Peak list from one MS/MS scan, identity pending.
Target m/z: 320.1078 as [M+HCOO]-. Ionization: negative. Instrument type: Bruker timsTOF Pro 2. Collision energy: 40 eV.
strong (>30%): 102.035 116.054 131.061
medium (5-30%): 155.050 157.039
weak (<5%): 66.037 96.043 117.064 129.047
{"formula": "C14H17N3OS", "smiles": "C(#N)c1cccc(CNC(=O)NC2CCCSC2)c1"}
